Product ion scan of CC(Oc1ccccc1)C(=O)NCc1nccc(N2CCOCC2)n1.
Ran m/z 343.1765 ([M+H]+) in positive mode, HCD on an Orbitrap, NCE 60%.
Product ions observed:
93.069 11
121.064 22
179.105 9
191.106 7
192.113 10
193.108 100
195.124 11
221.140 11
